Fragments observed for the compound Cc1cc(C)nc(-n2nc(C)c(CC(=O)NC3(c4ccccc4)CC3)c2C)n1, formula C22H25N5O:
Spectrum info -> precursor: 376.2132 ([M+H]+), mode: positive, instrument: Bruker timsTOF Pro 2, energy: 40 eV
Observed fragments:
> 115.0551|2 C9H7+
> 117.0709|4 C9H9+
> 134.0973|9 C9H12N+
> 174.1037|11 C10H12N3+
> 175.1109|11
> 188.1194|4
> 198.1032|2 C12H12N3+
> 215.1296|100 C12H15N4+
> 243.1249|12 C13H15N4O+
> 376.2148|4 C22H26N5O+
CCS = 198.0
